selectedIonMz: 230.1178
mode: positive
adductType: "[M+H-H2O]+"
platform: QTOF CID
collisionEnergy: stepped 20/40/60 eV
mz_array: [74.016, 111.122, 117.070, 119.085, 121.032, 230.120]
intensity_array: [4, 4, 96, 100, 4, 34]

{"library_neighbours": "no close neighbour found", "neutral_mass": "247.1208", "formula": "C14H17NO3", "smiles": "Cc1ccc(CCNC(=O)C2CC2C(=O)O)cc1"}
